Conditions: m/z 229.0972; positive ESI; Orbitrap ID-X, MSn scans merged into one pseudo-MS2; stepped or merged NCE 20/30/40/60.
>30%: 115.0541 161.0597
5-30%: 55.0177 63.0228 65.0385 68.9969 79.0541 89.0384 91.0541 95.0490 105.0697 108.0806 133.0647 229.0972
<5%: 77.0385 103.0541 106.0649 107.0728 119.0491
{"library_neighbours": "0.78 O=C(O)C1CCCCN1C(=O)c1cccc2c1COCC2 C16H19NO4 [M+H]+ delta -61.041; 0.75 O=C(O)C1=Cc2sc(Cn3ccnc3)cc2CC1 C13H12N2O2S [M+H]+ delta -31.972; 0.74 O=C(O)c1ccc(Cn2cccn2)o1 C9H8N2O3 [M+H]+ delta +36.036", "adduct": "[M+H]+", "formula": "C13H12N2O2", "fragments": "161.0597 C10H9O2+, 115.0541 C9H7+, 105.0697 C8H9+, 91.0541 C7H7+, 89.0384 C7H5+", "diagnostic_ions": "91.0541 = benzyl/tropylium, 77.0385 = phenyl", "rdbe": "9", "class": "Cinnamic acids and derivatives / Cinnamic acids", "name": "ozagrel", "smiles": "O=C(O)C=Cc1ccc(Cn2ccnc2)cc1"}
